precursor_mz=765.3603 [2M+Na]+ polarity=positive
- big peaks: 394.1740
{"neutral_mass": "371.1845", "formula": "C20H25N3O4", "precursor_ion": "C40H50N6NaO8+", "instrument": "Bruker timsTOF Pro 2", "collision_energy": "stepped 20/40/60 eV", "ccs": "286.5"}
